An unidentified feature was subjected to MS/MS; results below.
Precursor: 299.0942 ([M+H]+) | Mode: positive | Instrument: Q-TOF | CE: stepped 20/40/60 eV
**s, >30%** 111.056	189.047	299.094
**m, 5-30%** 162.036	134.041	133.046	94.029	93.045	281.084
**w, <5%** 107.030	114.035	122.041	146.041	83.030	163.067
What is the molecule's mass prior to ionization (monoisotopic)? 298.0866
Formula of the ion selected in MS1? C15H12FN4O2+
Fragment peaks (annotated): 281.084 C15H10FN4O+, 189.047 C10H6FN2O+, 94.029 C5H4NO+
The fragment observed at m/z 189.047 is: C10H6FN2O+
Detected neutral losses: H2O (water) to 281.084
Elemental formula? C15H11FN4O2
From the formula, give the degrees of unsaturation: 12
Functional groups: amide; benzene ring; pyridine; pyrazole; aryl fluoride
Enter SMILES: O=C(Nc1ncccc1O)c1c[nH]nc1-c1ccccc1F
Molecule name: 3-(2-fluorophenyl)-N-(3-hydroxypyridin-2-yl)-1H-pyrazole-4-carboxamide
